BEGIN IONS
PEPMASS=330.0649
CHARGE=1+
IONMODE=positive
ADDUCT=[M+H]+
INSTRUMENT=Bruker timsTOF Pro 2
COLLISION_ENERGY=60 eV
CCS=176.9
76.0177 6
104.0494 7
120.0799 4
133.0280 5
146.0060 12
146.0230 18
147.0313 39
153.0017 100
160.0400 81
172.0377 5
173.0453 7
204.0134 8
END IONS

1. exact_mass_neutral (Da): 329.0583
2. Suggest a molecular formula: C14H11N5O3S
3. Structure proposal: c1(NC(=O)c2csc(-c3ccc4c(c3)OCO4)n2)ncn(C)n1
